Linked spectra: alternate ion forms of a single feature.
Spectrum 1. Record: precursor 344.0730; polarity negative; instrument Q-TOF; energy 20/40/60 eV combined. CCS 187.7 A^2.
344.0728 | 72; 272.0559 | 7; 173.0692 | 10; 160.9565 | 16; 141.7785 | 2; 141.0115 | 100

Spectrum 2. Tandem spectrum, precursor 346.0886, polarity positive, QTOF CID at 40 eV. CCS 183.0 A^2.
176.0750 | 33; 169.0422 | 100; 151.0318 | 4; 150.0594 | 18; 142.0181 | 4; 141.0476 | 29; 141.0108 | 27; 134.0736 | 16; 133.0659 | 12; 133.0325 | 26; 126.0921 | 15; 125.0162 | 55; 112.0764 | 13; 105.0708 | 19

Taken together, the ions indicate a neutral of 345.0803 from 344.0730 as [M-H]-; 345.0813 from 346.0886 as [M+H]+.
formula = C15H20ClNO4S
fragments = from the [M-H]- precursor, 141.0115 C7H6ClO-
smiles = Cc1cc(Cl)ccc1OC(C)C(=O)NC1CCS(=O)(=O)CC1
